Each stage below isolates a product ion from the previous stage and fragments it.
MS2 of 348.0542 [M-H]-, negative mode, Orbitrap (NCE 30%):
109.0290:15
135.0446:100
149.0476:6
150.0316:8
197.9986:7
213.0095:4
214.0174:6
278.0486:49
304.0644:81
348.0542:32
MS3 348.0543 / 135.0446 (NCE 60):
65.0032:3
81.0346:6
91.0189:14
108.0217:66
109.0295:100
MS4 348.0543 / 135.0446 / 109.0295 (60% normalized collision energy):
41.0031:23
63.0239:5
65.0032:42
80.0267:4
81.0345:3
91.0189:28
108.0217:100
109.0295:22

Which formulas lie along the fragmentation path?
C16H14NO6S-, minus C8H7NO4S gives C8H7O2-, minus C2H2 gives C6H5O2-
Formula: C16H15NO6S
Smiles: O=C(O)c1ccc(CNS(=O)(=O)c2ccc3c(c2)OCCO3)cc1
